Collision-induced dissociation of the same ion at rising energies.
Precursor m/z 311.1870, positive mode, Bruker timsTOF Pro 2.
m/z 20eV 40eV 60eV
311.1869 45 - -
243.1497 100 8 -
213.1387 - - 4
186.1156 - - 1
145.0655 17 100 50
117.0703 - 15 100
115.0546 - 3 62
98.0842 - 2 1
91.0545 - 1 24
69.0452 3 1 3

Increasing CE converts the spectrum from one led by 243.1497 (C15H19N2O+) to one led by 117.0703 (C9H9+).
Q: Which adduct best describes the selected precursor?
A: [M+H]+
Q: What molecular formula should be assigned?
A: C18H22N4O
Q: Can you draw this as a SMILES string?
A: CN1CCN(C(=O)c2cccc3c2CCC3)CC1c1ncc[nH]1
